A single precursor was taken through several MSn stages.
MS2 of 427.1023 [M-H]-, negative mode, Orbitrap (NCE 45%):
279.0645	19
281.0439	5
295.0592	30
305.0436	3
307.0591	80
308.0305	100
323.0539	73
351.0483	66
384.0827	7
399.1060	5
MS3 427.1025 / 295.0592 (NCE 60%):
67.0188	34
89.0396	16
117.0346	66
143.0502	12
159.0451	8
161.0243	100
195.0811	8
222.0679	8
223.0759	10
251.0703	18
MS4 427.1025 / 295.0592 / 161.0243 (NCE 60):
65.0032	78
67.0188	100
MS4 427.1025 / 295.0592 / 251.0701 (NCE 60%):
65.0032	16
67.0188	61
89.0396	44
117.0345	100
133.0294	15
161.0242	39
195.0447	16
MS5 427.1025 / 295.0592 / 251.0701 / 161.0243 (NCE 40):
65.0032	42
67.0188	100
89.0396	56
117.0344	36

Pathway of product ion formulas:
C22H19O9-, minus C5H8O4 gives C17H11O5-, minus CO2 gives C16H11O3-
Which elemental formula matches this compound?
C22H20O9
Molecular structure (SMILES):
CC(C)(O)CC(O)c1ccc(O)c2c(=O)c3c(O)c4c(cc3oc12)OC1OC=CC41O
